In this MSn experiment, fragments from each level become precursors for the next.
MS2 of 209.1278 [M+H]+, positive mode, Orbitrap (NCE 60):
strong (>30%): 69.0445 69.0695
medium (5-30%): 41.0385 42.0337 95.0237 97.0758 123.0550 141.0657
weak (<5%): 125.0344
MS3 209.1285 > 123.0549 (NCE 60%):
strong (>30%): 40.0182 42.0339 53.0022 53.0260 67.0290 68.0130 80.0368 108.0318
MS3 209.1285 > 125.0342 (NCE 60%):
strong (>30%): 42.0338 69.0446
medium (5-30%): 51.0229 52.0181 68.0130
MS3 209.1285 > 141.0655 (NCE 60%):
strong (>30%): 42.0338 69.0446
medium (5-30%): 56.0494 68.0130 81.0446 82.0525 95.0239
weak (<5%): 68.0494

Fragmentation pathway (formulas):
C11H17N2O2+ -(C5H10O)-> C6H7N2O+
C11H17N2O2+ -(C6H12)-> C5H5N2O2+
C11H17N2O2+ -(C5H8)-> C6H9N2O2+
Formula: C11H16N2O2
Smiles: CCc1c(C(=O)O)cnn1C1CCCC1
